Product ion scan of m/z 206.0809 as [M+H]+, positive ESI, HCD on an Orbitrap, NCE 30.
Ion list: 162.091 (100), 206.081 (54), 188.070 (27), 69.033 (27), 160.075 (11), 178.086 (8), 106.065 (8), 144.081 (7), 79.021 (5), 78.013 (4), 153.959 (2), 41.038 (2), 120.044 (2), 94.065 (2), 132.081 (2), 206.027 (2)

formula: C11H11NO3
smiles: O=C(O)c1ccc(N2CCCC2=O)cc1
